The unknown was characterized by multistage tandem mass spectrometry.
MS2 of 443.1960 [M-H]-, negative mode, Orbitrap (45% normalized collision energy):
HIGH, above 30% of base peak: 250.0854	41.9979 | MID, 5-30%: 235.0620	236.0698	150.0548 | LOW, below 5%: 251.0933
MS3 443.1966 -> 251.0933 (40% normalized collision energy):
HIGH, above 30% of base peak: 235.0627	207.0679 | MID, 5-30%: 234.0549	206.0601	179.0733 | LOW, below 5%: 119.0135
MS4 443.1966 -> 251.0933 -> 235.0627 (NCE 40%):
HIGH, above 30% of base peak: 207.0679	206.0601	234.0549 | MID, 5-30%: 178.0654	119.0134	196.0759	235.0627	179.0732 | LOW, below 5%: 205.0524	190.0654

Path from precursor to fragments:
C27H27N2O4- -(C11H14NO2)-> C16H13NO2- -(CH4)-> C15H9NO2-
Question: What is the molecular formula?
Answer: C27H28N2O4
Question: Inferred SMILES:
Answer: CCOc1ccc(C(CNC(=O)c2ccccc2OC)c2c[nH]c3ccccc23)cc1OC
